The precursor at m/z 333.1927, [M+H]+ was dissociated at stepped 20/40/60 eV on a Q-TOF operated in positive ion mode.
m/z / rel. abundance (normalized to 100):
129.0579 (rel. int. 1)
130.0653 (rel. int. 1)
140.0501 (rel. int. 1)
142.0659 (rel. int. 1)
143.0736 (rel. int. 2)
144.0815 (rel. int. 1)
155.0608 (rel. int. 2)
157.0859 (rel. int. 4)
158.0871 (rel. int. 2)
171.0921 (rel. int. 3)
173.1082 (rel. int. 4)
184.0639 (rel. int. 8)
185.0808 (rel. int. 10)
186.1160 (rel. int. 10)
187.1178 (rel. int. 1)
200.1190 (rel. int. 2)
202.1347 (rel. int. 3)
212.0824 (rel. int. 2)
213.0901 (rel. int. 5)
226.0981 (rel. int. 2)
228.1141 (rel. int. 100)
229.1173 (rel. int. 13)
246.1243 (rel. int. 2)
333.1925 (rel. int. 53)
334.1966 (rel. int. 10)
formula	C17H24N4O3
smiles	CN(C)c1cc(CNC(=O)NC(C)(CO)CO)c2ccccc2n1
